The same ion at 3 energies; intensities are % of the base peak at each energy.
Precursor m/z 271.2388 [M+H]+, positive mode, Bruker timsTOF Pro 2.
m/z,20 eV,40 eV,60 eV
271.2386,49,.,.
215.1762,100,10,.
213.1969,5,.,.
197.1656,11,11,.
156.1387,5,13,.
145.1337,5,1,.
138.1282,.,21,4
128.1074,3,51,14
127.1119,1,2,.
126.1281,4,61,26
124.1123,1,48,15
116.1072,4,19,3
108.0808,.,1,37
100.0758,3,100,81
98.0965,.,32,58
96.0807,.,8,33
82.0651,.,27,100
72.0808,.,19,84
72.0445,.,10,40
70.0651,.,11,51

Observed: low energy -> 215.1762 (C11H23N2O2+) base peak; high energy -> 82.0651 (C5H8N+) base peak.
{"fragments": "215.1762 C11H23N2O2+; 197.1656 C11H21N2O+; 156.1387 C9H18NO+; 138.1282 C9H16N+; 128.1074 C7H14NO+; 126.1281 C8H16N+; 124.1123 C8H14N+; 116.1072 C6H14NO+", "formula": "C15H30N2O2", "smiles": "CCNC(=O)C(C)(C)CNC1CC(C)(C)OC1(C)C"}
